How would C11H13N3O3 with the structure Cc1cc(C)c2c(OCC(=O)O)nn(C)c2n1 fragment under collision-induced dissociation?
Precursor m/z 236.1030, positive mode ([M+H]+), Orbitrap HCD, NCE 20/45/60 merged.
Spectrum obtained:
- [236.103,100] [C11H14N3O3+]
- [177.090,46] [C9H11N3O+]
- [178.098,45] [C9H12N3O+]
- [124.075,42]
- [163.074,30] [C8H9N3O+]
- [135.091,10]
- [106.065,8]
- [152.070,7]
- [107.073,6]
- [79.054,4]
- [190.086,4]
